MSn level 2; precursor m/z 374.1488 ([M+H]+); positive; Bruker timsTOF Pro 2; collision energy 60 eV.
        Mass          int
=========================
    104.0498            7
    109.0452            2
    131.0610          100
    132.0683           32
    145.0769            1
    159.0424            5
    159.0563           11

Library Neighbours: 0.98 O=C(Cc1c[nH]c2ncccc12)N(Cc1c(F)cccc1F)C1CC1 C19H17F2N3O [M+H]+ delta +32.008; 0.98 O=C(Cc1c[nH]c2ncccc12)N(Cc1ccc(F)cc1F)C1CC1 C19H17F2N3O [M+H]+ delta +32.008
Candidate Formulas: C20H18F3N3O (+3.6 ppm), C17H22F3N3OS (-5.5 ppm), C19H20FN3O4 (-6.1 ppm); 86 CHNOPSFCl formulas within 10 ppm
Formula: C20H18F3N3O
Name: N-cyclopropyl-2-{1H-pyrrolo[2,3-b]pyridin-3-yl}-N-{[2-(trifluoromethyl)phenyl]methyl}acetamide
Smiles: O=C(Cc1c[nH]c2ncccc12)N(Cc1ccccc1C(F)(F)F)C1CC1
